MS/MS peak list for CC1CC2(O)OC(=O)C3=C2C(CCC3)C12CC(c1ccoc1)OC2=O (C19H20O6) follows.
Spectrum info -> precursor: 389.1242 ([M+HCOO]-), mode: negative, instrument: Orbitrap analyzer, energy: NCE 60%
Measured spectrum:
(44.998 m/z, 97) "CHO2-"
(79.055 m/z, 17) "C6H7-"
(107.050 m/z, 93) "C7H7O-"
(109.029 m/z, 19) "C6H5O2-"
(119.050 m/z, 25) "C8H7O-"
(121.066 m/z, 100) "C8H9O-"
(123.045 m/z, 15) "C7H7O2-"
(177.055 m/z, 27) "C10H9O3-"
